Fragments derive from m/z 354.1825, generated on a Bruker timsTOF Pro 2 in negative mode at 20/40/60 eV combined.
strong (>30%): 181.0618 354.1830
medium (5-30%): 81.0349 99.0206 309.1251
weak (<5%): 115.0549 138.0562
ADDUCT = [M-H]-
NEUTRAL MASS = 355.1896
NEUTRAL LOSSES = C2H7N (dimethylamine or ethylamine) to 309.1251
FORMULA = C20H25N3O3
RDBE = 10
GROUPS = amide; tertiary amine; benzene ring; furan
SMILES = Cc1occc1C(=O)NCC(=O)NCC1(N(C)C)Cc2ccccc2C1
